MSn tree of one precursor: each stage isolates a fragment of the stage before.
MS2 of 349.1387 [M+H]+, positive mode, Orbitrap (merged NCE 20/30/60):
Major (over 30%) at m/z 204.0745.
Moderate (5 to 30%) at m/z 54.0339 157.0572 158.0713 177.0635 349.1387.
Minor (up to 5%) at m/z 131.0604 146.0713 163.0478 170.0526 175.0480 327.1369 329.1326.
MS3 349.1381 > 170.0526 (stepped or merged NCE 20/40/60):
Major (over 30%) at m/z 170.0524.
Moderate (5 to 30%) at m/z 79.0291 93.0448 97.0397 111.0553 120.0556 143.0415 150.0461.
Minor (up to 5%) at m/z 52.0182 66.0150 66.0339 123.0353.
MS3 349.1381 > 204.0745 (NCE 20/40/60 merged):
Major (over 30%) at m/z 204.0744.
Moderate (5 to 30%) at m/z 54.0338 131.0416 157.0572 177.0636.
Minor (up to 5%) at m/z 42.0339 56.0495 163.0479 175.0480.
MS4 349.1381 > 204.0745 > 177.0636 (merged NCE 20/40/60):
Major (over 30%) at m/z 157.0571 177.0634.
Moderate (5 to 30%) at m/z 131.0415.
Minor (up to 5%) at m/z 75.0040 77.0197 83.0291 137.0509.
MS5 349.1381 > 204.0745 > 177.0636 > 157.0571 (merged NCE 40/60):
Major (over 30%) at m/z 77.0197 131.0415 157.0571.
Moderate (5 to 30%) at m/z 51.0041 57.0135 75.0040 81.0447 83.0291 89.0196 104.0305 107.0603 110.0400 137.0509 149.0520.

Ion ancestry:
C16H16F3N6+ -(C9H10FN3)-> C7H6F2N3+
C16H16F3N6+ -(C8H7N3)-> C8H9F3N3+ -(CHN)-> C7H8F3N2+ -(FH)-> C7H7F2N2+
{"formula": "C16H15F3N6", "smiles": "FC(F)(F)c1cc2n(n1)CCN(Cc1nncn1-c1ccccc1)C2"}
